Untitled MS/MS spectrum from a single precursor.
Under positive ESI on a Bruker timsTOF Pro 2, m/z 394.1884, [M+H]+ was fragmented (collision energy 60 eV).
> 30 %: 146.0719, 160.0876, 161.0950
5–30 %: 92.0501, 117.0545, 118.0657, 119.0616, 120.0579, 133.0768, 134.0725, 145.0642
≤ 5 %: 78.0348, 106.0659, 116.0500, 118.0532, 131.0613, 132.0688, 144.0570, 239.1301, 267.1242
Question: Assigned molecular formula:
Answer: C21H23N5O3
Question: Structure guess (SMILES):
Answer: n1c(C)c2c(C(=O)N3CC(C(=O)N(C)C)Oc4ccccc43)cc(C)nc2n1C
